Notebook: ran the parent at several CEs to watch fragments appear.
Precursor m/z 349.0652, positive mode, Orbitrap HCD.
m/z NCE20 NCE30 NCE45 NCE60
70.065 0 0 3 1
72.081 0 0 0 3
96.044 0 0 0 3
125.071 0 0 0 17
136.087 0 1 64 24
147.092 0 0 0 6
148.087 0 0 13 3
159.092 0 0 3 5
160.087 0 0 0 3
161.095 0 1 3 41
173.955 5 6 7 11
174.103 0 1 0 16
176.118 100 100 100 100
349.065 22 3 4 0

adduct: [M+H]+
formula: C15H17BrN4O
smiles: n1cc(CC)cnc1N1CCC(Oc2ccncc2Br)C1
